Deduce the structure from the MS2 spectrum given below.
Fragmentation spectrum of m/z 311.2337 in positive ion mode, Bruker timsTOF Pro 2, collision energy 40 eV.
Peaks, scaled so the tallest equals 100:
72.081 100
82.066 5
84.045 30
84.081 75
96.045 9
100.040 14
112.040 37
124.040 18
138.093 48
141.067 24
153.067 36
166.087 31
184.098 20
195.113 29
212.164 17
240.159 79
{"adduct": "[M+H]+", "precursor_ion": "C17H31N2O3+", "diagnostic_ions": "84.081 = tetrahydropyridinium (piperidine type)", "formula": "C17H30N2O3", "groups": "amide, lactam, piperidine", "smiles": "CC(C)COC1CCN(C(=O)C2CC(=O)N(C(C)C)C2)CC1"}
